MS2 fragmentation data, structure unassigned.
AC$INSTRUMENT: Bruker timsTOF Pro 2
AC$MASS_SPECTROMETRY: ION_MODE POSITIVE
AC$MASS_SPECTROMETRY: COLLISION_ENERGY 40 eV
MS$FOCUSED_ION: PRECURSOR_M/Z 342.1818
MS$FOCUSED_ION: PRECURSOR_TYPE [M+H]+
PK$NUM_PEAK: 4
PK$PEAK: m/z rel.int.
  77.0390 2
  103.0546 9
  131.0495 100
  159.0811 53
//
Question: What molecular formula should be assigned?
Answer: C19H23N3O3
Question: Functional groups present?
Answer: amide, benzene ring, morpholine
Question: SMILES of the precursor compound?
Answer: Cc1noc(C2C(C)OCCN2C(=O)c2ccc(C3CCC3)cc2)n1
